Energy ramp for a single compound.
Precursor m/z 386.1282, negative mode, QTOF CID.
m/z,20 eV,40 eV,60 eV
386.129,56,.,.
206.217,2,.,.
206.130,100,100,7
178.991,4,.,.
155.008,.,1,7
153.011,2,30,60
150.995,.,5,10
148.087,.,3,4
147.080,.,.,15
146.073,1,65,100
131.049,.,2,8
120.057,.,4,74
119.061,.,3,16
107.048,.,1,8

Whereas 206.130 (C11H16N3O-) is the most intense fragment under gentle conditions, 146.073 (C8H8N3-) prevails under harsh ones.
Question: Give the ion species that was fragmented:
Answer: [M-H]-
Question: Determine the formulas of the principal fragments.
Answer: 206.130 C11H16N3O-, 153.011 C8H6ClO-, 146.073 C8H8N3-, 120.057 C6H6N3-, 119.061 C7H7N2-
Question: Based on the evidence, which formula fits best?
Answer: C20H22ClN3O3
Question: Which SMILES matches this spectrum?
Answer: c1(Cl)ccc2c(c1)CC(C(=O)Nc1ccc(N3CC(C)OC(C)C3)nc1)O2
